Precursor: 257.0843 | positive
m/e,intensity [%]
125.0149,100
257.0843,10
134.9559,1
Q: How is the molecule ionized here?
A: [M+H]+
Q: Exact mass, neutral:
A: 256.0767
Q: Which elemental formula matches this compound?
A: C15H13ClN2
Q: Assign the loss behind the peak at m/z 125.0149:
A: C8H8N2
Q: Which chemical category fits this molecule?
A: Organoheterocyclic compounds > Benzimidazoles
Q: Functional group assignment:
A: benzene ring, imidazole, aryl chloride
Q: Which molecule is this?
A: Chlormidazole
Q: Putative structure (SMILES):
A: Cc1nc2ccccc2n1Cc1ccc(Cl)cc1
Q: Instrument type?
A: Orbitrap ID-X
Q: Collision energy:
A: NCE 30
